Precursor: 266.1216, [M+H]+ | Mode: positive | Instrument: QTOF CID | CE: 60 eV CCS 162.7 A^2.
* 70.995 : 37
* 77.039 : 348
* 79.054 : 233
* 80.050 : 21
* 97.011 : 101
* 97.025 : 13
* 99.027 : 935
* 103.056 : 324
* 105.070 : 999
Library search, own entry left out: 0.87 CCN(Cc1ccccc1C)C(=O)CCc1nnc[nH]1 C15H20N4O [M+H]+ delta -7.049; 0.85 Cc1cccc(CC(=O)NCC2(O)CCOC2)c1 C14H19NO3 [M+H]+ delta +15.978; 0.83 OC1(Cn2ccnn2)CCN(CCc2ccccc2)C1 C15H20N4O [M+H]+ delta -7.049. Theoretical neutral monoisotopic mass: 265.1136. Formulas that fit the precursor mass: C7H19N7S2 (0.0 ppm), C12H13F2N5 (+1.6 ppm), C11H20FNO3S (-1.8 ppm), C14H19NO2S (+2.5 ppm), C11H18ClF2N3 (-5.3 ppm); 11 CHNOPSFCl formulas within 10 ppm. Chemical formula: C14H19NO2S. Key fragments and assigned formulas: 105.070 C8H9+, 99.027 C5H7S+, 77.039 C6H5+. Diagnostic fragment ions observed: 77.039 = phenyl. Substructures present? amide, alcohol, thioether, benzene ring. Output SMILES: Cc1ccc(CC(=O)NCC2(O)CCSC2)cc1.
